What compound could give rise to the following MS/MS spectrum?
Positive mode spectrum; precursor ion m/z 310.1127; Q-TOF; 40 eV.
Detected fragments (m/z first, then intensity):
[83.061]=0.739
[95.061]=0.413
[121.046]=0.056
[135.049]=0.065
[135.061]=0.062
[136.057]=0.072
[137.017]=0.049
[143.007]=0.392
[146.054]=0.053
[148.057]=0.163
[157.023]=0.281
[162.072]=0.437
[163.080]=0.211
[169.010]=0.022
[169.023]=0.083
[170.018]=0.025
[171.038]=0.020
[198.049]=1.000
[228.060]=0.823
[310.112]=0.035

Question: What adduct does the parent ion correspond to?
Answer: [M+H]+
Question: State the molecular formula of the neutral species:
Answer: C15H17ClFN3O
Question: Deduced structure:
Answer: c1(CN2CCOC(c3ccc(F)cc3Cl)C2)cncn1C
